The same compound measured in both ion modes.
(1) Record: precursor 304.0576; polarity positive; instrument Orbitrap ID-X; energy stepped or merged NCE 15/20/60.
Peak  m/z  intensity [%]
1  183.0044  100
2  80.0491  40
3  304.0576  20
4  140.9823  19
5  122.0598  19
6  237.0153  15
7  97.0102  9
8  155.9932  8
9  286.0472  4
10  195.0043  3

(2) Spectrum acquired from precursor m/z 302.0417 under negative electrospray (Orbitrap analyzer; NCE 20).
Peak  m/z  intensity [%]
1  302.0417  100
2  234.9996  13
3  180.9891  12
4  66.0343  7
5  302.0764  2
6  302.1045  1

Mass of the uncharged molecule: 303.0503 from 304.0576 as [M+H]+; 303.0490 from 302.0417 as [M-H]-.
formula: C14H13N3OS2
fragments: from the [M-H]- precursor, 234.9996 C10H7N2OS2-, 180.9891 C7H5N2S2-, 66.0343 C4H4N-
smiles: O=C(CCn1cccc1)Nc1nc(-c2cccs2)cs1
